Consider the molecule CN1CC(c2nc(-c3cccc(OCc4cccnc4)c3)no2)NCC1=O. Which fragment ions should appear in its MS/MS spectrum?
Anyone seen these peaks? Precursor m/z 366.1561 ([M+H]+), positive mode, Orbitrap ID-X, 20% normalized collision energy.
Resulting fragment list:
over 30%: [113.0709	211.0869	254.0928	366.1559]
5 to 30%: [85.0760]
up to 5%: [93.0575]
